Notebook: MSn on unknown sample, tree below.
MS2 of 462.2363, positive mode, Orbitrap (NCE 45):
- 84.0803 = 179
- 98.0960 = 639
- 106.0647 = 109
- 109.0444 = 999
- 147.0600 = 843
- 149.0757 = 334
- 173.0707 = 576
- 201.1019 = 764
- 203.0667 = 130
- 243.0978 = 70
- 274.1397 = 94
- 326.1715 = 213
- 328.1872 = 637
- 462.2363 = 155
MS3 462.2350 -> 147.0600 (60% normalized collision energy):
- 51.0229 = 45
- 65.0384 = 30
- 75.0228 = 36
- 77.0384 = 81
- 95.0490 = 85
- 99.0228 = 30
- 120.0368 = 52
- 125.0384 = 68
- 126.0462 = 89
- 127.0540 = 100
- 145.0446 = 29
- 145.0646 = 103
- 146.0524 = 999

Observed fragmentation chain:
C28H30F2N3O+ -(C18H22FN3O)-> C10H8F+
Question: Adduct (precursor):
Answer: [M+H]+
Question: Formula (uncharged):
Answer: C28H29F2N3O
Question: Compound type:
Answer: Benzenoids > Benzene and substituted derivatives > Diphenylmethanes
Question: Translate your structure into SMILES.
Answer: O=c1[nH]c2ccccc2n1C1CCN(CCCC(c2ccc(F)cc2)c2ccc(F)cc2)CC1
Question: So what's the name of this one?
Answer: pimozide
